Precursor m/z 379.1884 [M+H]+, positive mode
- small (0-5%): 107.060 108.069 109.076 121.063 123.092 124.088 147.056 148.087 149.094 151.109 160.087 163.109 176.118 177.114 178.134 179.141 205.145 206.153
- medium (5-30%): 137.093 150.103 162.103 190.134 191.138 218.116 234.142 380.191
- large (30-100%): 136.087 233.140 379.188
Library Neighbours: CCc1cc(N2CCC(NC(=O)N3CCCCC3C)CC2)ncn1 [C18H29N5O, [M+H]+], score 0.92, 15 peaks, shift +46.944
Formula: C20H22N6O2
Smiles: CCc1cc(N2CCC(NC(=O)c3cc(-c4cccnc4)on3)CC2)ncn1
Instrument: Bruker timsTOF Pro 2
Collision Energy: 20/40/60 eV combined
Ccs: 204.2
